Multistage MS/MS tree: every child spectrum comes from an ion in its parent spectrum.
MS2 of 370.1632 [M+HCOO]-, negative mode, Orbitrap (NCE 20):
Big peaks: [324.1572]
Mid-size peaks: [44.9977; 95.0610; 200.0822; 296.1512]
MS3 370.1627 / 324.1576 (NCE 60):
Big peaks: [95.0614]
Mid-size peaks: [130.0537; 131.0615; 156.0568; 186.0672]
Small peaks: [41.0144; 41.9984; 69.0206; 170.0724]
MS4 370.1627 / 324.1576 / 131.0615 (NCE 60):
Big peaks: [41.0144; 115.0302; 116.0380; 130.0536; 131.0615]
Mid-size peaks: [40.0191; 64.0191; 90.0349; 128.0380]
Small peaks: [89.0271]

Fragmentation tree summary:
C17H20N7O3-, minus CH2O2 gives C16H18N7O-
Question: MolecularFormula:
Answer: C16H19N7O
Question: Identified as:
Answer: EiM08-40251
Question: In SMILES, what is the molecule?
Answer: Cc1cc(C)n(CCNC(=O)c2ccc(C)c(-n3cnnn3)c2)n1
